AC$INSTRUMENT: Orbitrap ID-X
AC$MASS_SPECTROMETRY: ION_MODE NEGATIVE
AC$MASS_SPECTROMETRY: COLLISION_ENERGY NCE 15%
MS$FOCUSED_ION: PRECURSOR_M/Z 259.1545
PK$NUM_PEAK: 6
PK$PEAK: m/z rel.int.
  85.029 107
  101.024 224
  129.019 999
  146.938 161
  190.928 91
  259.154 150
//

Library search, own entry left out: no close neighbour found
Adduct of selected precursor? [M-H]-
Give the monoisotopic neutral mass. 260.1624
Candidate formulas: C7H17FN10 (-1.5 ppm), C13H24O5 (-2.3 ppm), C9H20F4N4 (-2.4 ppm), C14H25FOS (+2.9 ppm)
Formula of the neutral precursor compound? C13H24O5
Identify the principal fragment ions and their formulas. 129.019 C5H5O4-, 101.024 C4H5O3-, 85.029 C4H5O2-
What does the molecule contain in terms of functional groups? carboxylic acid; ester; alcohol; long alkyl chain
Molecular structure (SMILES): CCCCCCCCOC(=O)C(O)CCC(=O)O
